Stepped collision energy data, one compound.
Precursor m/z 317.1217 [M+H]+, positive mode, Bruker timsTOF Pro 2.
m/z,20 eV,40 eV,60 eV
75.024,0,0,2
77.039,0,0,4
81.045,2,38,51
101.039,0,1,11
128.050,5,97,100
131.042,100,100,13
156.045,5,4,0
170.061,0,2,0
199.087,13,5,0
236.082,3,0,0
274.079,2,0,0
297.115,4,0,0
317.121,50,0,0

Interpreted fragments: 199.087 C12H11N2O+, 131.042 C5H5F2N2+, 81.045 C4H5N2+. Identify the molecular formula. C16H14F2N4O. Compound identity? N-{[1-(difluoromethyl)-1H-imidazol-2-yl]methyl}-N-methylquinoline-2-carboxamide. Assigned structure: CN(Cc1nccn1C(F)F)C(=O)c1ccc2ccccc2n1.
